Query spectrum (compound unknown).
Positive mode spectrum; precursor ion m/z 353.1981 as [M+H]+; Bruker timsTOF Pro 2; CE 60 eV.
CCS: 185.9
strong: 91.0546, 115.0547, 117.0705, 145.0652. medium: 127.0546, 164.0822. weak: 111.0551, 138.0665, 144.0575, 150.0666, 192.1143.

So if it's [M+H]+, the molecule itself is 353.1981 - 1.0073 = 352.1908 Da.
Elemental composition C20H24N4O2 (+2.5 ppm, RDBE 11), picked from 38 formulas within 10 ppm.
What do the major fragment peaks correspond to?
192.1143 C10H14N3O+, loss of C10H11NO
164.0822 C8H10N3O+, loss of C12H15NO
145.0652 C10H9O+, loss of C10H16N4O
138.0665 C6H8N3O+, loss of C14H17NO
127.0546 C10H7+, loss of C10H18N4O2
117.0705 C9H9+, loss of C11H16N4O2
115.0547 C9H7+, loss of C11H18N4O2
91.0546 C7H7+, loss of C13H18N4O2
Fragment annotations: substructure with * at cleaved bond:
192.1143 *C1CCCN(c2nccn(C)c2=O)C1
145.0652 *C(C)c1cc2ccccc2o1
Thus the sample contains 3-(3-{[1-(1-benzofuran-2-yl)ethyl]amino}piperidin-1-yl)-1-methyl-1,2-dihydropyrazin-2-one (C20H24N4O2), drawn as CC(NC1CCCN(c2nccn(C)c2=O)C1)c1cc2ccccc2o1.
